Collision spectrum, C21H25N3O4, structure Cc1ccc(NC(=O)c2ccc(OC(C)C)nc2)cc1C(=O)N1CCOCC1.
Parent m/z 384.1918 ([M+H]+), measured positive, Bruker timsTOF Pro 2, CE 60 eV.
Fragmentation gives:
	77.0394=5
	79.0552=8
	94.0293=9
	106.0657=13
	107.0496=5
	122.0243=100
	132.0451=4
	154.0658=3
	181.0770=2
	184.0645=4
	199.0875=5
	227.0822=16
	255.0770=5
CCS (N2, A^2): 193.9
